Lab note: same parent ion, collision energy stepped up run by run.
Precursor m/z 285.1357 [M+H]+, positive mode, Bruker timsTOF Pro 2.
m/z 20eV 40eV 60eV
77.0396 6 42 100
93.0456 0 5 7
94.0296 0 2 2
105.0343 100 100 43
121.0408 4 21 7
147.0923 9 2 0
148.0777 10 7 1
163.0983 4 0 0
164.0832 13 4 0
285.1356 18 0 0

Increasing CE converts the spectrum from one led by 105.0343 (C7H5O+) to one led by 77.0396 (C6H5+).
Fragmentation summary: 164.0832 C8H10N3O+; 148.0777 C9H10NO+; 121.0408 C6H5N2O+; 105.0343 C7H5O+; 77.0396 C6H5+
Formula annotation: C15H16N4O2
Elucidated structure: Cc1ncncc1C(=O)NCCNC(=O)c1ccccc1
